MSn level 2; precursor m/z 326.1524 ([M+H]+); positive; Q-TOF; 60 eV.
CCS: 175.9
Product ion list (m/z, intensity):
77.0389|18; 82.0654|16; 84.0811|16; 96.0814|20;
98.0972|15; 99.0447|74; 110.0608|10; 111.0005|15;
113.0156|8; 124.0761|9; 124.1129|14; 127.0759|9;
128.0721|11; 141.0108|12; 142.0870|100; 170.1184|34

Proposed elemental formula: C17H24ClNO3. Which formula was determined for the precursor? C17H25ClNO3+. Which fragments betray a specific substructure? 84.0811 = tetrahydropyridinium (piperidine type), 77.0389 = phenyl. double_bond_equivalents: 6. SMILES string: CCOC(=O)C1CCCN(CCCOc2ccccc2Cl)C1. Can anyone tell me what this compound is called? ethyl 1-[3-(2-chlorophenoxy)propyl]piperidine-3-carboxylate.
